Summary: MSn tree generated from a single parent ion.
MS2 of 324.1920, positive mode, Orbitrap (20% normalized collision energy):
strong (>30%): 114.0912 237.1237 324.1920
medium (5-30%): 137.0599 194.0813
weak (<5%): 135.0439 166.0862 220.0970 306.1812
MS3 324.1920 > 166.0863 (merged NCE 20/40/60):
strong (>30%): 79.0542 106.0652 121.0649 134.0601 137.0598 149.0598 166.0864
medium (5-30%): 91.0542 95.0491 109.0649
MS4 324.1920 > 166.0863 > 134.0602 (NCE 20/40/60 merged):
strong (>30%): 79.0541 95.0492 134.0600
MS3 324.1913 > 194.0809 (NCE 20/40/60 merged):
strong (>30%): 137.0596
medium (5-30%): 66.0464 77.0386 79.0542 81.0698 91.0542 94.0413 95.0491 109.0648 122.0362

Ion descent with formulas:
C16H26N3O4+ -(C7H14N2O2)-> C9H12NO2+ -(CH4O)-> C8H8NO+
C16H26N3O4+ -(C6H14N2O)-> C10H12NO3+
Determine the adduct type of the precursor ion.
[M+H]+
Chemical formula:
C16H25N3O4
Inferred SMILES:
COc1cccc(CNCCN2CCOCC2)c1OCC(N)=O
